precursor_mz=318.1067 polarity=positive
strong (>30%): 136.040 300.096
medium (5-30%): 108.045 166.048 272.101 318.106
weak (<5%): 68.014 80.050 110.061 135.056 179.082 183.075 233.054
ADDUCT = [M+H]+
CANDIDATE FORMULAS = C10H24ClN3O2S2 (-1.3 ppm), C13H14F3N3O3 (+2.2 ppm), C12H19ClF3NO3 (-3.6 ppm), C9H13F2N9S (+3.6 ppm), C13H20ClN3O2S (+9.3 ppm); 53 CHNOPSFCl formulas within 10 ppm
FORMULA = C13H14F3N3O3
SMILES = O=C(NC1CCN(CC(F)(F)F)C1=O)c1conc1C1CC1
INSTRUMENT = Bruker timsTOF Pro 2
COLLISION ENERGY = 20 eV
CCS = 165.1
